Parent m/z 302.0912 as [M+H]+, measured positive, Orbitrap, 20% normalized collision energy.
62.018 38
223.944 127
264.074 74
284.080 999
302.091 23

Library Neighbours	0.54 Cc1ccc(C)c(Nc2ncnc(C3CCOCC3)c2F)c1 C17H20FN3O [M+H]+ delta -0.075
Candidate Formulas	C13H11F4N3O (+0.3 ppm), C11H8FN9O (+1.1 ppm), C18H11N3O2 (-4.0 ppm), C14H7N9 (+4.9 ppm); 25 CHNOPSFCl formulas within 5 ppm
Formula	C13H11F4N3O
Fragments	284.080 C13H10F4N3+, 264.074 C13H9F3N3+
Rdbe	8
